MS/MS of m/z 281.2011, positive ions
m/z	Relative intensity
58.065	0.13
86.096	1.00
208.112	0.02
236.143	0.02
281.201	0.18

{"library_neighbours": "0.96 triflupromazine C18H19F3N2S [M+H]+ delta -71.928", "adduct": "[M+H]+", "neutral_mass": "280.1939", "candidate_formulas": "C19H24N2 (-0.4 ppm), C9H22F2N8 (+1.0 ppm), C11H28N4O2S (+1.9 ppm), C16H25FN2O (-4.5 ppm)", "formula": "C19H24N2", "fragments": "86.096 C5H12N+; 58.065 C3H8N+", "class": "Dibenzazepines", "smiles": "CN(C)CCCN1c2ccccc2CCc2ccccc21", "name": "imipramine", "instrument": "Orbitrap ID-X", "collision_energy": "20% (normalized)"}
